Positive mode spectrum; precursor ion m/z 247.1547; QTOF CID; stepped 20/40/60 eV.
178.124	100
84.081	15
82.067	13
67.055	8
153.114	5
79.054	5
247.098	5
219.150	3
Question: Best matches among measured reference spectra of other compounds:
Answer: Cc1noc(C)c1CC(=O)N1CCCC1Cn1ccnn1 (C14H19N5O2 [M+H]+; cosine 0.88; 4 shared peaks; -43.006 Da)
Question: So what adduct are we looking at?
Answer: [M+H]+
Question: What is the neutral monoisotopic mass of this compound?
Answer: 246.1481
Question: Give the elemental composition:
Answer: C13H18N4O
Question: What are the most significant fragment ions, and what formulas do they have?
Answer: 178.124 C11H16NO+; 153.114 C7H13N4+; 84.081 C5H10N+; 82.067 C5H8N+; 79.054 C6H7+; 67.055 C5H7+
Question: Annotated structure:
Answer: O=C(C1CC=CC1)N1CCCC1Cn1ccnn1
